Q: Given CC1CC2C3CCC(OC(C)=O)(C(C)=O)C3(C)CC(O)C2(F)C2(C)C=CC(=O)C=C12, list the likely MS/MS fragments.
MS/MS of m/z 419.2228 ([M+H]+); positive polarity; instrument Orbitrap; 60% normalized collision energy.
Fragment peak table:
strong (>30%): 185.0961 161.0959 135.0802 121.0645 105.0695 91.0538 43.0176
medium (5-30%): 107.0852
